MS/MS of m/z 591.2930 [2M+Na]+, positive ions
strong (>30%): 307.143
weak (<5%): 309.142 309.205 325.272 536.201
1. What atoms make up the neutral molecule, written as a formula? C17H20N2O2
2. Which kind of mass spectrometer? Bruker timsTOF Pro 2
3. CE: stepped 20/40/60 eV
4. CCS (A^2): 245.4
